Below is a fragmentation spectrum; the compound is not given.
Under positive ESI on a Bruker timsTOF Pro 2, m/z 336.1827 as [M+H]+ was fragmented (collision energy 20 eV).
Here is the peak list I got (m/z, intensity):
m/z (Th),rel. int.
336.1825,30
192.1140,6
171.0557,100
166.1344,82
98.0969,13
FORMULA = C19H21N5O
GROUPS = amide; benzene ring; piperidine; pyrazole
SMILES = O=C(c1c[nH]nc1-c1ccccc1)N1CCC(Cn2cccn2)CC1
